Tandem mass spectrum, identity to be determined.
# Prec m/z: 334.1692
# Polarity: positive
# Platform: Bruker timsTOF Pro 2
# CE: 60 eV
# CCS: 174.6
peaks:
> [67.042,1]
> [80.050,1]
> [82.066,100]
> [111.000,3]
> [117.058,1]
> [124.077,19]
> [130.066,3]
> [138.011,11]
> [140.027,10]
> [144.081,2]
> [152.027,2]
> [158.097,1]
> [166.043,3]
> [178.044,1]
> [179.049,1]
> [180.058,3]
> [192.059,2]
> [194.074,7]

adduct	[M+H]+
formula	C18H24ClN3O
smiles	Cc1noc(C)c1C(C)NCC1CCN(c2ccccc2Cl)C1
